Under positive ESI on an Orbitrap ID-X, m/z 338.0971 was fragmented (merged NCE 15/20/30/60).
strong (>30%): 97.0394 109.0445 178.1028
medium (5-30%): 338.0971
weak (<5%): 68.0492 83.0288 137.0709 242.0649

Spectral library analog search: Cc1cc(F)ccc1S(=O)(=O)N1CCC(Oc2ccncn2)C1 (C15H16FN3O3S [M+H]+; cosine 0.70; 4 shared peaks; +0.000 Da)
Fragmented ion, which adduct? [M+H]+
Which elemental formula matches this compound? C15H16FN3O3S
Precursor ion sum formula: C15H17FN3O3S+
Exercise: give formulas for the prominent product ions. 242.0649 C11H13FNO2S+, 109.0445 C7H6F+, 97.0394 C4H5N2O+
Do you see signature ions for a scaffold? 109.0445 = fluorobenzyl
Functional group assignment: sulfonamide, benzene ring, pyrrolidine, aryl fluoride
Q: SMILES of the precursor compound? c1(F)cccc(CS(=O)(=O)N2CCC(Oc3cccnn3)C2)c1
